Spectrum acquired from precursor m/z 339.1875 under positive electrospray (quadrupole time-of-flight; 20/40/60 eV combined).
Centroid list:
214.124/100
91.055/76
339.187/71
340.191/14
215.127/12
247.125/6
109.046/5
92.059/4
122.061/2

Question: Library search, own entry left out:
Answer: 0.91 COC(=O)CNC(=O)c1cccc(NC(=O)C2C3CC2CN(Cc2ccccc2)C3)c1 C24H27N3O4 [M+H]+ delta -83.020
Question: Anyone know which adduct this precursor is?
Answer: [M+H]+
Question: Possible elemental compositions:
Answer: C21H23FN2O (+2.3 ppm), C10H23FN8O4 (-7.1 ppm), C15H28ClFN2O3 (+8.8 ppm), C20H31ClS (-9.7 ppm); 34 CHNOPSFCl formulas within 10 ppm
Question: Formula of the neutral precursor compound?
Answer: C21H23FN2O
Question: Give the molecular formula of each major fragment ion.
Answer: 247.125 C14H16FN2O+; 214.124 C14H16NO+; 109.046 C7H6F+
Question: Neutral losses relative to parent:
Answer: C7H8 (toluene) to 247.125
Question: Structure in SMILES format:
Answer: O=C(NCc1cccc(F)c1)C1C2CC1CN(Cc1ccccc1)C2
